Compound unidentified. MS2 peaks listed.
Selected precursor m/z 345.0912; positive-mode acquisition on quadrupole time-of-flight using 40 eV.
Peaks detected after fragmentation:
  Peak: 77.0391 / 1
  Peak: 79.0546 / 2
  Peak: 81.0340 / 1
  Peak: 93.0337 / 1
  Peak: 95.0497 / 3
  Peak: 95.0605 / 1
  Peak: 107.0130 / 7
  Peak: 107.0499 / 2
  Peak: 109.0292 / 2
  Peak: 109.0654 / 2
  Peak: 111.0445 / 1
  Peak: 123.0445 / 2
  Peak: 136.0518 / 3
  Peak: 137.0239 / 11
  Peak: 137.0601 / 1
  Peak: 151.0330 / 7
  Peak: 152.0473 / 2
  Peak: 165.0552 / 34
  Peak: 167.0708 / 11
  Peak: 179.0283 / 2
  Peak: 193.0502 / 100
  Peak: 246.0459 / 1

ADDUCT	[M+H]+
FORMULA	C17H16N2O4S
SMILES	c12cc(C(=O)Nc3sc(C)c(C)c3C#N)cc(OC)c1OCCO2
